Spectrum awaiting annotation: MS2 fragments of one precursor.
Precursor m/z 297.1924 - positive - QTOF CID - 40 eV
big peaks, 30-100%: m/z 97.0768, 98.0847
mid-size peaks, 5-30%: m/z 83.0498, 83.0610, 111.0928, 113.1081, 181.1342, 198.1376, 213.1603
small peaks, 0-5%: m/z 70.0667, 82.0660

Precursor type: [M+H]+
So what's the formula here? C14H24N4O3
Give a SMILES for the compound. COC1(CN2CCN(C)C(c3nc(C)no3)C2)CCOC1
